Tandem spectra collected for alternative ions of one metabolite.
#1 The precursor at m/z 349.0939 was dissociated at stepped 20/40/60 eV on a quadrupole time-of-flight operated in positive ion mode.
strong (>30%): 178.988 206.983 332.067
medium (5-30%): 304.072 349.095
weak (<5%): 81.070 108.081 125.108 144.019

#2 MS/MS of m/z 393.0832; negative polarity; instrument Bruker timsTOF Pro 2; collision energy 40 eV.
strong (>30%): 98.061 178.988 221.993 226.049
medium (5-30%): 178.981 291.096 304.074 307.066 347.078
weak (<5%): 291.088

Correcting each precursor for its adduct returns 348.0866 from 349.0939 as [M+H]+, 348.0850 from 393.0832 as [M+HCOO]-.
{"formula": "C15H16ClF3N2O2", "fragments": "from the [M+HCOO]- precursor, 347.078 C15H15ClF3N2O2-; 226.049 C11H7F3NO-; 221.993 C8H4ClF3NO-; 178.988 C7H3ClF3-; 98.061 C5H8NO-", "smiles": "CC1CCC(C(N)=O)CN1C(=O)c1cc(Cl)cc(C(F)(F)F)c1"}
